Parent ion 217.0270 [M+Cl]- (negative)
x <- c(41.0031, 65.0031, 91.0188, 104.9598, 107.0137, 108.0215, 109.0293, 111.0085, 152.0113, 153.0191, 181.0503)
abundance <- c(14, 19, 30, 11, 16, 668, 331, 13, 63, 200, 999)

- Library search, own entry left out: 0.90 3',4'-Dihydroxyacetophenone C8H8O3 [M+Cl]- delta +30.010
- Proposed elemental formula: C9H10O4
- Interpreted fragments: 181.0503 C9H9O4-, 153.0191 C7H5O4-, 152.0113 C7H4O4-, 109.0293 C6H5O2-, 108.0215 C6H4O2-
- Which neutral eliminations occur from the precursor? ClH (hydrogen chloride) to 181.0503
- Structure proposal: CCOC(=O)c1ccc(O)c(O)c1
- Record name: Ethyl 3,4-dihydroxybenzoate
- Instrument: Orbitrap ID-X, MSn scans merged into one pseudo-MS2
- Collision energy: stepped or merged NCE 15/20/40/60
